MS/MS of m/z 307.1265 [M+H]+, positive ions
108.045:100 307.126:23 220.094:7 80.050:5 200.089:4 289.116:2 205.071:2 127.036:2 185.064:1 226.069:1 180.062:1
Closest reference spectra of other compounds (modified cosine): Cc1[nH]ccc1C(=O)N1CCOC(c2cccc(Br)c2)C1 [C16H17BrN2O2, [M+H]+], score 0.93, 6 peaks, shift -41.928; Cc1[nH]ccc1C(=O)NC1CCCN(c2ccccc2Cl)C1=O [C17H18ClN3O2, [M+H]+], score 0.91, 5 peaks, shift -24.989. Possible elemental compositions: C10H18F4N2O4 (-3.4 ppm), C16H16F2N2O2 (+4.0 ppm), C9H13F3N8O (+9.1 ppm); 40 CHNOPSFCl formulas within 10 ppm. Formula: C16H16F2N2O2. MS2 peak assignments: 200.089 C10H12F2NO+. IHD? 9. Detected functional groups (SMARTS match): amide; benzene ring; morpholine; aryl fluoride. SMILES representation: C1COC(c2ccc(F)cc2F)CN1C(=O)c1cc[nH]c1C. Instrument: Bruker timsTOF Pro 2. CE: stepped 20/40/60 eV. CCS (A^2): 168.9.
